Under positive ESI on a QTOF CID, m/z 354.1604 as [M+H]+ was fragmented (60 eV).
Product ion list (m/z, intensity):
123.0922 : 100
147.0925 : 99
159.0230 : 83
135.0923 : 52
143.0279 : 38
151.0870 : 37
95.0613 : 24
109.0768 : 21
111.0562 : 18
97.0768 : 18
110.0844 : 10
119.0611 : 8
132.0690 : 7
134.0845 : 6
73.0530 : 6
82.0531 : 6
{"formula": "C15H23N5O3S", "smiles": "COC1CC(c2nc(C)c(C)[nH]2)N(S(=O)(=O)c2cnn(C)c2C)C1"}
